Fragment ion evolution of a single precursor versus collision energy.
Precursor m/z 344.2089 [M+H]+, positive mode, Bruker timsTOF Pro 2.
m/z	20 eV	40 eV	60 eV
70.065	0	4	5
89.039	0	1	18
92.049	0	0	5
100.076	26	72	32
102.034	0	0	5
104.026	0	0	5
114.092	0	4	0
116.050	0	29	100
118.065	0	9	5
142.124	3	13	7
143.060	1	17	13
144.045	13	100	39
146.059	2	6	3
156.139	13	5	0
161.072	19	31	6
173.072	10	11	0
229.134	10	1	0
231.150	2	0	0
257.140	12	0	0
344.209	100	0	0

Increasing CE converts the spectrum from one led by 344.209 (C18H26N5O2+) to one led by 116.050 (C8H6N+).
Question: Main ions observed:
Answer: 257.140 C14H17N4O+; 156.139 C9H18NO+; 142.124 C8H16NO+; 116.050 C8H6N+; 100.076 C5H10NO+; 89.039 C7H5+
Question: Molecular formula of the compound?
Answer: C18H25N5O2
Question: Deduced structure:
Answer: CC(C)C(CNC(=O)c1ccccc1-n1ccnn1)N1CCOCC1
